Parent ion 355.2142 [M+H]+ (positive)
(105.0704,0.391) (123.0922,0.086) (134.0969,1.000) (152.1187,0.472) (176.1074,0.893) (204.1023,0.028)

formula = C20H26N4O2
fragments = 176.1074 C11H14NO+, 152.1187 C8H14N3+, 134.0969 C9H12N+, 123.0922 C7H11N2+, 105.0704 C8H9+
rdbe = 10
groups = amide; benzene ring; pyrrolidine; imidazole
smiles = CC(=O)N(CCc1ccccc1)CC(=O)N1CCC(c2nccn2C)C1
instrument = Bruker timsTOF Pro 2
collision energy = 40 eV
